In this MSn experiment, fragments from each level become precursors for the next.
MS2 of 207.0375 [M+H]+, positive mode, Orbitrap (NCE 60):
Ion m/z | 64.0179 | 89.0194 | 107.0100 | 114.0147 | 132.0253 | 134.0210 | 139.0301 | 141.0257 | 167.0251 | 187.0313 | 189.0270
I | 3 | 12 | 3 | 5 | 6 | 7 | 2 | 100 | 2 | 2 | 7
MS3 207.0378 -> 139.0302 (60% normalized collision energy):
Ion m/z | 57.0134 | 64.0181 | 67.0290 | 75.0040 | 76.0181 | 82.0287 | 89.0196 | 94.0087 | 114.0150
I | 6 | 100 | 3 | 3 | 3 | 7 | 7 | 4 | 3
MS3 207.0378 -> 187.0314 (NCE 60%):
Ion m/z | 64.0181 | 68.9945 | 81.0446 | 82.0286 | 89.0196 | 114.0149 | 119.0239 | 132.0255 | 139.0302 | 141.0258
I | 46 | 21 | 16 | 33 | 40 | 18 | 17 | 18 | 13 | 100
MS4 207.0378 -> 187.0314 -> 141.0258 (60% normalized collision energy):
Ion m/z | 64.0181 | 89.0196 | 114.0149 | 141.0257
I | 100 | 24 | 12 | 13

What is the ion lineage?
C7H6F3N2O2+ -(CH2F2O)-> C6H4FN2O+
C7H6F3N2O2+ -(FH)-> C7H5F2N2O2+ -(CH2O2)-> C6H3F2N2+
FORMULA: C7H5F3N2O2
SMILES: FC(F)(F)c1ccnc(N)c1C(=O)O
NAME: 2-AMINO-4-(TRIFLUOROMETHYL)NICOTINIC ACID
